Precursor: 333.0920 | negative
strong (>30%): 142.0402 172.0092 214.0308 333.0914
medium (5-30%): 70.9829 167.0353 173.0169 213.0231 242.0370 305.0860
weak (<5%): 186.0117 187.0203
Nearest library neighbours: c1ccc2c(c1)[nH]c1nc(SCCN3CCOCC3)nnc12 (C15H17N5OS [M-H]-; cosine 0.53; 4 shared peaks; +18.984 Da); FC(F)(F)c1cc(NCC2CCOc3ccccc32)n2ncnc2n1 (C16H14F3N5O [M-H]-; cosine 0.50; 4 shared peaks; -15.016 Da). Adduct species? [M-H]-. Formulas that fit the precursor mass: C17H14N6S (-2.4 ppm), C11H13F3N6O3 (-2.5 ppm), C19H17F3S (-3.1 ppm); 45 CHNOPSFCl formulas within 5 ppm. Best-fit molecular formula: C17H14N6S. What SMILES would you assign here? c1ccc(CNc2nc(-c3cccc(-n4cnnn4)c3)cs2)cc1. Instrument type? Orbitrap ID-X. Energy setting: merged NCE 20/30/60.
